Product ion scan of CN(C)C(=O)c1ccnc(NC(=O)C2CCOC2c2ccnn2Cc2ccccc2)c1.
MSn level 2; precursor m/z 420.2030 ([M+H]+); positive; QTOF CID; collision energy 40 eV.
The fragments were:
81.045/0.02 <C4H5N2+>
91.055/1.00 <C7H7+>
119.061/0.02 <C7H7N2+>
121.040/0.04 <C6H5N2O+>
149.071/0.07 <C8H9N2O+>
163.051/0.06 <C8H7N2O2+>
166.098/0.25 <C8H12N3O+>
169.077/0.02 <C11H9N2+>
192.078/0.74 <C9H10N3O2+>
211.087/0.02 <C13H11N2O+>
211.124/0.03 <C14H15N2+>
229.134/0.04 <C14H17N2O+>
256.145/0.06 <C15H18N3O+>
Ion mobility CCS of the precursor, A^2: 194.8
